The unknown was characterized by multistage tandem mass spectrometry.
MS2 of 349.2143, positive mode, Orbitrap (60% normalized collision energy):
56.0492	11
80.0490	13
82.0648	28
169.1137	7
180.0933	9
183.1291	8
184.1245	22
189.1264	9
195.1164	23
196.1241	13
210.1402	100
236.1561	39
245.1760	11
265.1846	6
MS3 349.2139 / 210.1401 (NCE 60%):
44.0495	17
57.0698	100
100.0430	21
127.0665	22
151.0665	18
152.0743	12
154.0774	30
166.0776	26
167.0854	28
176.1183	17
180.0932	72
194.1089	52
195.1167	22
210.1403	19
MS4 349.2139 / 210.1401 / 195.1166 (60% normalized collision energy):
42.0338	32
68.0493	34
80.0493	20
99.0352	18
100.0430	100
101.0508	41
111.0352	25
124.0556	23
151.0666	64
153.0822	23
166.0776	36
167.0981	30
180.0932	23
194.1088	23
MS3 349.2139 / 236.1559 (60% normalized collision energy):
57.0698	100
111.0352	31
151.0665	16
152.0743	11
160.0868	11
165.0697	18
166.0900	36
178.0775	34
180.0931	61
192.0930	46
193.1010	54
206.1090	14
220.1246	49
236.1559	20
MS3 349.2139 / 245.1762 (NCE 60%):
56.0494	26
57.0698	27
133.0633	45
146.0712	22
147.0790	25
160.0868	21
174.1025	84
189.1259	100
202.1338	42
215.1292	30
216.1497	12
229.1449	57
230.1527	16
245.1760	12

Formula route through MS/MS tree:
C17H26FN6O+, minus C6H9N3O gives C11H17FN3+, minus CH3 gives C10H14FN3+
C17H26FN6O+, minus C4H7N3O gives C13H19FN3+
C17H26FN6O+, minus C3H5FN2O gives C14H21N4+
1. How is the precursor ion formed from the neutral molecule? [M+H]+
2. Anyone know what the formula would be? C17H25FN6O
3. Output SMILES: Cc1nc(CN2CCN(c3nc(C(C)(C)C)nc(C)c3F)CC2)no1
